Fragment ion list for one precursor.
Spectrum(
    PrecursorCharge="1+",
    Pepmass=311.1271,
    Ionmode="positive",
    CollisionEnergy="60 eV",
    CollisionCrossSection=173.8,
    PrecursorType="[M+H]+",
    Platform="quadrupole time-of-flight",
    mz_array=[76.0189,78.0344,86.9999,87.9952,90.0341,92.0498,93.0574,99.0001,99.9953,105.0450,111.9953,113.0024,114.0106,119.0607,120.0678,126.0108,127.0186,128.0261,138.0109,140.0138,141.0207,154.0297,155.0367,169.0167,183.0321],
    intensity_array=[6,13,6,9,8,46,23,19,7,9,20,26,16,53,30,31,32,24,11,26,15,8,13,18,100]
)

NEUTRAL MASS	310.1197
PRECURSOR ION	C14H20ClN4O2+
FRAGMENTS	183.0321 C8H8ClN2O+; 126.0108 C6H5ClN+; 120.0678 C7H8N2+; 119.0607 C7H7N2+; 92.0498 C6H6N+
FORMULA	C14H19ClN4O2
RDBE	7
GROUPS	amide; lactam; aniline nitrogen; pyridine; aryl chloride
SMILES	CC1C(=O)NCCCN1C(=O)c1cnc(N(C)C)c(Cl)c1
